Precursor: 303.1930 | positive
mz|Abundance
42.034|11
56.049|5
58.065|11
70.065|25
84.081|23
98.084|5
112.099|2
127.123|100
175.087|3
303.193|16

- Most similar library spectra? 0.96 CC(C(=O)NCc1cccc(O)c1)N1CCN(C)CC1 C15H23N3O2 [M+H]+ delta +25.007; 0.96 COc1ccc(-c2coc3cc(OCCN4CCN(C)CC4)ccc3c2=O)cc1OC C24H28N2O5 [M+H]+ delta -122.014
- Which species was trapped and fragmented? [M+H]+
- Molecular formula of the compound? C15H22N6O
- Assign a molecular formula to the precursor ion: C15H23N6O+
- Assign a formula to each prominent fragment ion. 127.123 C7H15N2+, 84.081 C5H10N+, 70.065 C4H8N+
- Canonical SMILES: COc1cccc(-c2cn(CCN3CCN(C)CC3)nn2)n1
- Instrument: Orbitrap ID-X, MSn scans merged into one pseudo-MS2
- CE: NCE 15/20/30/40/60 merged
